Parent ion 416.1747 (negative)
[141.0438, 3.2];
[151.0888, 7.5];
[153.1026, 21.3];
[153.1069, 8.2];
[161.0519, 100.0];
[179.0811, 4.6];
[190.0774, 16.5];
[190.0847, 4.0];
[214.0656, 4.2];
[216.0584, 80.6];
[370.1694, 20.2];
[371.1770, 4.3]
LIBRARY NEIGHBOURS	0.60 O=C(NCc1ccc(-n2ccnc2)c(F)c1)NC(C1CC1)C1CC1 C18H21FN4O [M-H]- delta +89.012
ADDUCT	[M+HCOO]-
NEUTRAL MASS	371.1758
CANDIDATE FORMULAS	C19H22FN5O2 (+2.0 ppm), C11H26FN7O4S (+3.8 ppm), C11H27ClFN9S (-4.8 ppm), C21H25NO5 (+8.7 ppm); 55 CHNOPSFCl formulas within 10 ppm
FORMULA	C19H22FN5O2
FRAGMENTS	370.1694 C19H21FN5O2-; 216.0584 C11H7FN3O-; 190.0774 C10H9FN3-; 179.0811 C9H11N2O2-; 161.0519 C9H6FN2-; 153.1026 C8H13N2O-
NEUTRAL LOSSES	CH2O2 (formic acid from the adduct) to 370.1694
GROUPS	lactam, urea, benzene ring, imidazole, aryl fluoride
SMILES	O=C1CCC(NC(=O)NCc2ccc(-n3ccnc3)c(F)c2)C(C2CC2)N1
NAME	1-(2-cyclopropyl-6-oxopiperidin-3-yl)-3-{[3-fluoro-4-(1H-imidazol-1-yl)phenyl]methyl}urea
INSTRUMENT	Bruker timsTOF Pro 2
COLLISION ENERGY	40 eV
CCS	202.8
